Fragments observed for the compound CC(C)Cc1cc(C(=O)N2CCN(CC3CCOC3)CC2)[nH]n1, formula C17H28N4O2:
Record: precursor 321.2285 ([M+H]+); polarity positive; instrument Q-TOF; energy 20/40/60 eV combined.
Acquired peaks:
321.230;94, 278.186;16, 249.172;2, 220.145;11, 206.130;2, 194.129;19, 171.150;7, 151.088;100, 150.103;10, 128.108;2, 108.033;15, 99.093;3, 80.037;5
CCS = 186.4
